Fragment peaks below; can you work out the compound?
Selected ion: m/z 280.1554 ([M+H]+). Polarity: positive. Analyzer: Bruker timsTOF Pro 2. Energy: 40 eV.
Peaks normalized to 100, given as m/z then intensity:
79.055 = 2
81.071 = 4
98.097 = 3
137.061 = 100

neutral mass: 279.1471
precursor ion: C15H22NO4+
fragments: 137.061 C8H9O2+, 98.097 C6H12N+, 81.071 C6H9+
formula: C15H21NO4
rdbe: 6
groups: carboxylic acid; amide; furan
smiles: CCc1oc(C(=O)NC2(C(=O)O)CCCCC2)cc1C
